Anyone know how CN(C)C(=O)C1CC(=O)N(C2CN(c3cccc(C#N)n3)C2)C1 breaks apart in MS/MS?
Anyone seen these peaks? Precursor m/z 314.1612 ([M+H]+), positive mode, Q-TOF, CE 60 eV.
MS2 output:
m/z	I(rel)
72.0451	17
76.0189	12
78.0343	8
103.0296	100
104.0499	12
105.0453	11
131.0608	23
132.0564	39
143.0481	10
156.0565	9
157.0636	16
158.0715	44
